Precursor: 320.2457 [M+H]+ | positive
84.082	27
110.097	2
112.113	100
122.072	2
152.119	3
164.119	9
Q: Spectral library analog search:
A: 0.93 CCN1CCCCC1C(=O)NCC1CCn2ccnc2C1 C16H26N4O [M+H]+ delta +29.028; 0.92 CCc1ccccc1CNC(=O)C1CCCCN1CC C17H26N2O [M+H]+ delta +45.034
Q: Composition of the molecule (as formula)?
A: C17H29N5O
Q: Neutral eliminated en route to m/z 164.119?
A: C8H16N2O
Q: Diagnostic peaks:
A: 84.082 = tetrahydropyridinium (piperidine type)
Q: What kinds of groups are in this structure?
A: amide; tertiary amine; piperidine
Q: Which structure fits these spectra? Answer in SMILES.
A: CCN1CCCCC1C(=O)NCCc1nnc2n1CCCCC2
Q: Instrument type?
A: Bruker timsTOF Pro 2
Q: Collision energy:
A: 60 eV
